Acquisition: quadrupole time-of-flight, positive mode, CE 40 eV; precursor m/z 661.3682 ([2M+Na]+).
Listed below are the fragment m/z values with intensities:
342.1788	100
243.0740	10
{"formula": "C17H25N3O3", "fragments": "342.1788 C17H25N3NaO3+, 243.0740 C11H12N2NaO3+", "groups": "amide; urea; benzene ring; piperidine", "smiles": "CC(=O)Nc1cccc(OCCNC(=O)N2CCCCC2C)c1"}
